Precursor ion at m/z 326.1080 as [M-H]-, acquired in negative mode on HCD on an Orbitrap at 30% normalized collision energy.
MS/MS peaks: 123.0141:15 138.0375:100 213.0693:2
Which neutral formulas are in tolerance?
C16H17N5OS (-0.3 ppm), C11H20F2N3O4P (-2.1 ppm), C11H17F4N5S (+3.7 ppm), C11H12F3N9 (-4.6 ppm); 25 CHNOPSFCl formulas within 5 ppm
Determine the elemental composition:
C16H17N5OS
Which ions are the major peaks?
123.0141 C6H5NS-
Anyone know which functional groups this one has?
amide, thioether, benzene ring, imidazole
What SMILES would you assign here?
CSc1ccc(NC(=O)CCNc2cnc3cnccn23)cc1
Compound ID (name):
3-({IMIDAZO[1,2-A]PYRAZIN-3-YL}AMINO)-N-[4-(METHYLSULFANYL)PHENYL]PROPANAMIDE
